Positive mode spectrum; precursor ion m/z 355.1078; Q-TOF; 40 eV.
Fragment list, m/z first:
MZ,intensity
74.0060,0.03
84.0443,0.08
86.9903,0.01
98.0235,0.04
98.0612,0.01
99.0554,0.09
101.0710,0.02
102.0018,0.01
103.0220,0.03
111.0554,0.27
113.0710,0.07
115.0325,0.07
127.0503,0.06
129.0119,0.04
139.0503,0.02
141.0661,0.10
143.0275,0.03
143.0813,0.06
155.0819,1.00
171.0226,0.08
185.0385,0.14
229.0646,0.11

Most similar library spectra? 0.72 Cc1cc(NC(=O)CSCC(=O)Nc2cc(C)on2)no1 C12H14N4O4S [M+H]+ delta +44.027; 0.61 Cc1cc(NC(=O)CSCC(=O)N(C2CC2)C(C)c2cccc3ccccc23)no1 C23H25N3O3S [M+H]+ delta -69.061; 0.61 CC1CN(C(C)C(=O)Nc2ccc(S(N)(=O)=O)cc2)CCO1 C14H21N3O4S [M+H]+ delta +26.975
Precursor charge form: [M+H]+
Candidate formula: C14H18N4O5S
Product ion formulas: 185.0385 C7H9N2O2S+; 155.0819 C7H11N2O2+; 111.0554 C5H7N2O+
Hydrogen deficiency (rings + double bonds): 8
Connectivity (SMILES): CCN(C(=O)CSCC(=O)Nc1cc(C)on1)C1CC(=O)NC1=O
Which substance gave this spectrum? N-(2,5-dioxopyrrolidin-3-yl)-N-ethyl-2-({[(5-methyl-1,2-oxazol-3-yl)carbamoyl]methyl}sulfanyl)acetamide
